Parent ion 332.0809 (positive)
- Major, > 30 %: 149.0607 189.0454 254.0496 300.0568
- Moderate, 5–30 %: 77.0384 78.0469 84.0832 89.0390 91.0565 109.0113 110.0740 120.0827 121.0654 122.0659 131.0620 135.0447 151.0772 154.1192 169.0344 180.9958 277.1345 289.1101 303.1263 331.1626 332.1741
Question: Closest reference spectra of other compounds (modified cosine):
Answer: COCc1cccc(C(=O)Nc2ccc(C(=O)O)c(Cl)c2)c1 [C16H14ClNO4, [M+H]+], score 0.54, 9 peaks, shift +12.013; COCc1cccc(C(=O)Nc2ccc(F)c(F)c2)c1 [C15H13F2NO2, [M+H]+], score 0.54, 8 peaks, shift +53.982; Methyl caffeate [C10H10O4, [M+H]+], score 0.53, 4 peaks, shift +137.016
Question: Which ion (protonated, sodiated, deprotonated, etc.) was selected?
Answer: [M+H]+
Question: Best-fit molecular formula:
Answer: C13H17NO7S
Question: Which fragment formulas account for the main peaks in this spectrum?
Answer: 300.0568 C12H14NO6S+, 254.0496 C11H12NO4S+, 149.0607 C9H9O2+
Question: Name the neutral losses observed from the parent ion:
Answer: CH4O (methanol) to 300.0568
Question: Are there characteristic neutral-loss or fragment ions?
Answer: 77.0384 = phenyl
Question: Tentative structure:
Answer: COC(=O)c1cccc(S(=O)(=O)NCC(C)(O)C(=O)O)c1C
Question: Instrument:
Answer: Bruker timsTOF Pro 2
Question: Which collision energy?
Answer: stepped 20/40/60 eV
Question: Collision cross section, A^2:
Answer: 181.8
